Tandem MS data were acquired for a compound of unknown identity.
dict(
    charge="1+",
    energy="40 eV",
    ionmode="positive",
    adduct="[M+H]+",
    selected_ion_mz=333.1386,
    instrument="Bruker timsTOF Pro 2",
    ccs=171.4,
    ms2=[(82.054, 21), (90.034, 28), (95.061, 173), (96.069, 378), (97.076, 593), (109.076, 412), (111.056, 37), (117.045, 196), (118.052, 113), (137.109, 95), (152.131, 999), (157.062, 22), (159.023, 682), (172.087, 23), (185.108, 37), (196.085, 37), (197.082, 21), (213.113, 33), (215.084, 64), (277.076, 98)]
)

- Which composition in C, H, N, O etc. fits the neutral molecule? C16H20N4O2S
- Which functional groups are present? aniline nitrogen, nitrile, sulfonamide, benzene ring, pyrazole
- Putative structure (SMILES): Cc1nn(CC(C)C)c(C)c1S(=O)(=O)Nc1ccccc1C#N
- What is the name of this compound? N-(2-cyanophenyl)-3,5-dimethyl-1-(2-methylpropyl)-1H-pyrazole-4-sulfonamide
